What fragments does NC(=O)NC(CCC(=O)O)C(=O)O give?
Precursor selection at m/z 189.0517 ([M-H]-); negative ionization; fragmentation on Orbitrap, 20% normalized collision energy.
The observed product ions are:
102.055,15|128.035,32|146.045,100
